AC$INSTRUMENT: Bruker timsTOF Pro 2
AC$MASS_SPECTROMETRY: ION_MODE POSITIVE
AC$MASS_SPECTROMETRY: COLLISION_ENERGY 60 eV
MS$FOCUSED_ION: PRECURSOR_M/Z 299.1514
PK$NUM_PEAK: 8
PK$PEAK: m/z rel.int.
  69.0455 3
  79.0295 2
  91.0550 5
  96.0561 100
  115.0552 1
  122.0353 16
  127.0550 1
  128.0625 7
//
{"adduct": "[M+H]+", "neutral_mass": "298.1430", "fragments": "128.0625 C10H8+, 122.0353 C5H4N3O+, 96.0561 C4H6N3+", "formula": "C16H18N4O2", "rdbe": "10", "smiles": "O=C(NCC1CCOC1c1ccccc1)Nc1ccnnc1"}
